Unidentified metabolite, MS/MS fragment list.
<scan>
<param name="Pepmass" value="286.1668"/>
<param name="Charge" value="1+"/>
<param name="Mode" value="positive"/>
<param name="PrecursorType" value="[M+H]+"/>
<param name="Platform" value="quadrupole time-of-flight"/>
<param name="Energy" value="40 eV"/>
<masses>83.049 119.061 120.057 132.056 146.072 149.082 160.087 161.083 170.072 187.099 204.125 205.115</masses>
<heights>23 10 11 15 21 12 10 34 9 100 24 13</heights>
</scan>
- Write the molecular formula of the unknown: C15H19N5O
- Resolved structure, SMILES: Cc1cc2c(N3CC(NC(=O)C4CC4C)C3)nccn2n1
